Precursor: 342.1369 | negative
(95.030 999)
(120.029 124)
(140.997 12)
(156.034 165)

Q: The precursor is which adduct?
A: [M-H]-
Q: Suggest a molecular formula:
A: C17H18FN5O2
Q: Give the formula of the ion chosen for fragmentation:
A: C17H17FN5O2-
Q: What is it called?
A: 1-(2-fluorophenyl)-4-hydroxy-N-[3-(2-methyl-1H-imidazol-1-yl)propyl]-1H-pyrazole-3-carboxamide
Q: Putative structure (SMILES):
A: n1(-c2ccccc2F)cc(O)c(C(=O)NCCCn2ccnc2C)n1
Q: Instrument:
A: Bruker timsTOF Pro 2
Q: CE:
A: 60 eV
Q: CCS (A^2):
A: 196.0
